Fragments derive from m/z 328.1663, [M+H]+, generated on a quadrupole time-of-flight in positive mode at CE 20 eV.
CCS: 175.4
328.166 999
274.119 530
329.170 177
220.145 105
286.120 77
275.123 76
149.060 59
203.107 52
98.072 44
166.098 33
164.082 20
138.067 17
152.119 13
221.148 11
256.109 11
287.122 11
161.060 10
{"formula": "C18H21N3O3", "fragments": "286.120 C15H16N3O3+, 274.119 C14H16N3O3+, 220.145 C12H18N3O+, 149.060 C9H9O2+, 98.072 C4H8N3+", "smiles": "c1cccc2c1OC(C(=O)Nc1c(C)cnn1CC1CC1)C(C)O2"}
